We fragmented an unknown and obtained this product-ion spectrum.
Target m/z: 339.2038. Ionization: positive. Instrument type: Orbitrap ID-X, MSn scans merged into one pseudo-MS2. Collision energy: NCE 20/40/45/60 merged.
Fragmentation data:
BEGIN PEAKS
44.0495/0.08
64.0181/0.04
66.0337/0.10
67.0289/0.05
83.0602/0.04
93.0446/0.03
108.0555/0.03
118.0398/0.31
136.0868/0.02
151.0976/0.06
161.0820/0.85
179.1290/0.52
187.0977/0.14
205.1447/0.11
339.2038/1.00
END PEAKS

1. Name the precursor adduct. [M+H]+
2. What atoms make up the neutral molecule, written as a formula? C17H22N8
3. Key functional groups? piperazine; pyrimidine
4. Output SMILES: CCNc1cc(C)nc(N2CCN(c3ncnc4[nH]ccc34)CC2)n1
